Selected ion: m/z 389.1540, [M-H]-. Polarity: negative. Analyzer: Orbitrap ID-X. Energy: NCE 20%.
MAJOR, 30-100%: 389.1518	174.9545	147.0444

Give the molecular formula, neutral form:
C20H26N2O4S
What's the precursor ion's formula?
C20H25N2O4S-
Structural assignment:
C1CC(CNC(=O)c2cc3cccc(OC)c3o2)(N2CCOCC2)CCS1
